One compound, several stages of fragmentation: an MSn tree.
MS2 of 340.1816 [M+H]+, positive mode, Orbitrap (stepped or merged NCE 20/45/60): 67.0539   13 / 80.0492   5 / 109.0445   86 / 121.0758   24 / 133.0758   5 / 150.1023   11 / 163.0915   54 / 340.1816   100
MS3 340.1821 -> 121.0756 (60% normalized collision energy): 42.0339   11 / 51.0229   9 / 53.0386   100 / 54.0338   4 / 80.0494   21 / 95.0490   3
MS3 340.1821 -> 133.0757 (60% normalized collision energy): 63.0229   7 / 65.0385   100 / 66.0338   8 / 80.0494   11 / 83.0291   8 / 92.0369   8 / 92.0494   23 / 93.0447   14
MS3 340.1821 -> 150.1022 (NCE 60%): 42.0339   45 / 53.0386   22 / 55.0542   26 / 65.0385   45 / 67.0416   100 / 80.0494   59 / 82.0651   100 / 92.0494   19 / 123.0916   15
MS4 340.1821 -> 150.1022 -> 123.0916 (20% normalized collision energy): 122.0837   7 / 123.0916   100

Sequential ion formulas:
C20H23FN3O+ -(C13H14FNO)-> C7H9N2+
C20H23FN3O+ -(C12H14FNO)-> C8H9N2+
C20H23FN3O+ -(C12H11FO)-> C8H12N3+ -(CHN)-> C7H11N2+
Neutral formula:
C20H22FN3O
SMILES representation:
c12nc(C)ncc1CN(C(=O)C1(c3cccc(F)c3)CCCC1)CC2
